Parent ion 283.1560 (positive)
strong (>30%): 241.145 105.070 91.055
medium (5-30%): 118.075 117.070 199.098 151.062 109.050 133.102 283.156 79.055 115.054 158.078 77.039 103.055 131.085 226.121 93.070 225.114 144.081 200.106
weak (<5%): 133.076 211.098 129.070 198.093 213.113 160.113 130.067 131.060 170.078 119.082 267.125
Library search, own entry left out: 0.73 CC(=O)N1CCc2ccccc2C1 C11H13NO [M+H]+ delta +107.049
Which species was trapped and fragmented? [M+H]+
Calc. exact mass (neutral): 282.1481
Candidate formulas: C16H18N4O (+2.3 ppm), C16H26S2 (+4.0 ppm), C12H24ClFN2O2 (-8.2 ppm), C13H22N4OS (-9.6 ppm); 19 CHNOPSFCl formulas within 10 ppm
Which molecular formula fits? C16H18N4O
Elemental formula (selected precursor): C16H19N4O+
Main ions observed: 241.145 C14H17N4+, 199.098 C11H11N4+, 117.070 C9H9+, 105.070 C8H9+, 91.055 C7H7+
Diagnostic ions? 91.055 = benzyl/tropylium, 77.039 = phenyl
Compound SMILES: Cc1cc(Oc2cc(C(C)C)ccc2C)n2ncnc2n1
Instrument: Bruker timsTOF Pro 2
Which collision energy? 40 eV
Collision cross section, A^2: 171.8
